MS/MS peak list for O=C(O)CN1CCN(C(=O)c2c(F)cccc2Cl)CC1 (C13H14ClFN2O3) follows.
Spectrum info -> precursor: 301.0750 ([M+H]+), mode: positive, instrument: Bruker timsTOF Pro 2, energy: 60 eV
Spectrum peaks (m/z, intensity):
Small (0-5%) | 93.014 [C6H2F+]; 94.021 [C6H3F+]
Medium (5-30%) | 74.016
Large (30-100%) | 108.985; 128.991 [C6H3ClF+]; 156.988
Ion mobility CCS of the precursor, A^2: 168.2
